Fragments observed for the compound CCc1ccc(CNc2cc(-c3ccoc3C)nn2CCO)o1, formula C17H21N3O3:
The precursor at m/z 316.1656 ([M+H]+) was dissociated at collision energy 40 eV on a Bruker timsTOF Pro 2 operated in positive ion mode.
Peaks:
94.043|4 109.065|100 [C7H9O+] 119.061|3 [C7H7N2+] 136.088|7 [C7H10N3+] 164.083|14 [C8H10N3O+] 180.114|6 [C9H14N3O+] 208.109|26 [C10H14N3O2+]
